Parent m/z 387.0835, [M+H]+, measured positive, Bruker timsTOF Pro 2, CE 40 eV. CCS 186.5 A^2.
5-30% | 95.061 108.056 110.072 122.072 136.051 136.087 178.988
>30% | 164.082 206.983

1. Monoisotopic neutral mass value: 386.0757
2. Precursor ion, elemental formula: C16H15ClF3N4O2+
3. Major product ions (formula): 206.983 C8H3ClF3O+; 178.988 C7H3ClF3+; 164.082 C8H10N3O+
4. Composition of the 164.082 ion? C8H10N3O+
5. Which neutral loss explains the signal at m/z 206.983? C8H12N4O
6. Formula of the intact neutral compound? C16H14ClF3N4O2
7. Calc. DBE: 10
8. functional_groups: amide, lactam, benzene ring, pyrazole, trifluoromethyl, aryl chloride
9. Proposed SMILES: Cn1cc(N2CCC(NC(=O)c3ccc(C(F)(F)F)cc3Cl)C2=O)cn1
10. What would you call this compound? 2-chloro-N-[1-(1-methyl-1H-pyrazol-4-yl)-2-oxopyrrolidin-3-yl]-4-(trifluoromethyl)benzamide
